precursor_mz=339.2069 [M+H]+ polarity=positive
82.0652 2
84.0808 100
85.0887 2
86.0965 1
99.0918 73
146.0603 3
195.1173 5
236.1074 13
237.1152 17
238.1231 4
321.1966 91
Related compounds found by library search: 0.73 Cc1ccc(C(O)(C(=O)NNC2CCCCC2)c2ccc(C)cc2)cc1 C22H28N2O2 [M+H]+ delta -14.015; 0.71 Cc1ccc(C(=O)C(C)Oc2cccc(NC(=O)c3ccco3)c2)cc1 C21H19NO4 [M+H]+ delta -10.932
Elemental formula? C21H26N2O2
RDBE: 10
Best-matching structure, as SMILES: Cc1cccc(C(O)(C(=O)NN2CCCCC2)c2cccc(C)c2)c1
MS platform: Orbitrap ID-X
CE: NCE 20
